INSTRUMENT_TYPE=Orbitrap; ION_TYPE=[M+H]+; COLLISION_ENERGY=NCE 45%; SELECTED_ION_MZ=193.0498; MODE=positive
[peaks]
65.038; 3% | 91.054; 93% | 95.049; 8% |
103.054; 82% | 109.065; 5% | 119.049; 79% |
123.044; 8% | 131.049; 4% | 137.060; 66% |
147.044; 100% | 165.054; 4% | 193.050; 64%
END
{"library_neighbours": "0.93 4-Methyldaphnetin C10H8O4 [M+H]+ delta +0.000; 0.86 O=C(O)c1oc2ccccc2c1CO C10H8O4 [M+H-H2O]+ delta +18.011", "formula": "C10H8O4", "precursor_ion": "C10H9O4+", "neutral_losses": "CO (carbon monoxide) to 165.054", "class": "Hydroxycoumarins", "smiles": "Cc1cc(=O)oc2cc(O)c(O)cc12", "name": "4-Methylesculetin"}
